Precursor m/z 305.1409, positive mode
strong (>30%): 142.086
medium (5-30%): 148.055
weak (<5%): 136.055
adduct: [M+H]+
neutral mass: 304.1336
formula: C15H17FN4O2
fragments: 142.086 C7H12NO2+
class: Triazoles
smiles: O=C(O)C1CCN(Cc2cnnn2-c2ccccc2F)CC1
instrument: Orbitrap ID-X
collision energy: NCE 30%
